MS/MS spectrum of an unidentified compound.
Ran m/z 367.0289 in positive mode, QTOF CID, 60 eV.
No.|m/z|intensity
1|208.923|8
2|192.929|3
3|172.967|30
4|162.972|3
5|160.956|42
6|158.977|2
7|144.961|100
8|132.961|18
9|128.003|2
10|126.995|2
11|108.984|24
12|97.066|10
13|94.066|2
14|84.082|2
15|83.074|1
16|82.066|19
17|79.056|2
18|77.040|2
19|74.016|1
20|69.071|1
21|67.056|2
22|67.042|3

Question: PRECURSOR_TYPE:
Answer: [M+H]+
Question: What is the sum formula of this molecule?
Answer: C13H16Cl2N2O4S
Question: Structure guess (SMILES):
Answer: C1COCCC1(CNS(=O)(=O)c1ccc(Cl)cc1Cl)C(N)=O
